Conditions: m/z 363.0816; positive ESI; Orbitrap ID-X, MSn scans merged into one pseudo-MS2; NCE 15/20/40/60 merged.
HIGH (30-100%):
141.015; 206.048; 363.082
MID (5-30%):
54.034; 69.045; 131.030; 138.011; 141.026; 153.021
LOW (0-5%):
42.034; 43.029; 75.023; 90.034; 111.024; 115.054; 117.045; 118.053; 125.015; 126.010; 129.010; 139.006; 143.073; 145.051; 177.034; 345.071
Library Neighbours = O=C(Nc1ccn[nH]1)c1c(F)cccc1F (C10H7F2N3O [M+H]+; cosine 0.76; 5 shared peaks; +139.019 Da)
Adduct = [M+H]+
Formula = C17H13ClF2N4O
Groups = amide, benzene ring, aryl fluoride, aryl chloride
Smiles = c1(-c2n[nH]c(CCNC(=O)c3cc(F)cc(F)c3)n2)ccc(Cl)cc1
